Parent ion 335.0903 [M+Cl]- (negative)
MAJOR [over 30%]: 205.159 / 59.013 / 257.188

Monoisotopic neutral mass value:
300.1209
Formulas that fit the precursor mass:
C14H20O7 (0.0 ppm), C10H25ClN4S2 (-0.1 ppm), C8H21FN6OS2 (+2.2 ppm), C13H15F3N4O (+3.7 ppm); 20 CHNOPSFCl formulas within 5 ppm
Formula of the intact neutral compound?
C14H20O7
Peak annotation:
59.013 C2H3O2-
From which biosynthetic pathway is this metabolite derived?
Shikimates and Phenylpropanoids / Phenylethanoids (C6-C2) / Phenylethanoids
Propose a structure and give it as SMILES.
OCC1OC(OCCc2ccc(O)cc2)C(O)C(O)C1O
Give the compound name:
Salidroside
In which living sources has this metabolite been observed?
Rhodiola rosea, Rhodiola sachalinensis, among others
Instrument:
Orbitrap ID-X
Which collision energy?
NCE 60%
